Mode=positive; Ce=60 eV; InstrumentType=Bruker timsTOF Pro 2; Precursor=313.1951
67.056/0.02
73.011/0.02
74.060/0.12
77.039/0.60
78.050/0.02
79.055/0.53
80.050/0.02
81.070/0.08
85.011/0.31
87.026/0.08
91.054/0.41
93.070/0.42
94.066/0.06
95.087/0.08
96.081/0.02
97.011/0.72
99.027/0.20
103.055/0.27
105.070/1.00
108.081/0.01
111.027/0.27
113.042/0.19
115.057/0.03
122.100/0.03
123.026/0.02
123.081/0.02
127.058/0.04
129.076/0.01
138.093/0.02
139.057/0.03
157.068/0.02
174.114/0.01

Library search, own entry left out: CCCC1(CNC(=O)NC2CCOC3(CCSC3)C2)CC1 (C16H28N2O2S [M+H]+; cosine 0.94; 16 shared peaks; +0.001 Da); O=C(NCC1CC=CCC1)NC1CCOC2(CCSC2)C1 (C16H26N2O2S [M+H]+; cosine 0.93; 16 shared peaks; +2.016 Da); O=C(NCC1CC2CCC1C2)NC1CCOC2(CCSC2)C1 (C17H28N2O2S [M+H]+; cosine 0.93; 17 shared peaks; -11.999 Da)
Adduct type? [M+H]+
Give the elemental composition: C16H28N2O2S
Main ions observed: 105.070 C8H9+; 97.011 C5H5S+; 93.070 C7H9+; 79.055 C6H7+; 77.039 C6H5+
Candidate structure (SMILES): CCC1(CNC(=O)NC2CCOC3(CCSC3)C2)CCC1
